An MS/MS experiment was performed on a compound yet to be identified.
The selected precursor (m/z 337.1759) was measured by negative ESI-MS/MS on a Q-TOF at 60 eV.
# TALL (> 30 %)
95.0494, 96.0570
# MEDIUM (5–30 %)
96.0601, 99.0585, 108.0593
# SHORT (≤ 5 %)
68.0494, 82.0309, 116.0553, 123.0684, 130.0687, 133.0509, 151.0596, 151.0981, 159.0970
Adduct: [M-H]-
Formula: C18H22N6O
Groups: amide, tertiary amine, benzene ring, indole
Smiles: Cc1nnc2n1CCN(CC(=O)NCCc1c[nH]c3ccccc13)C2
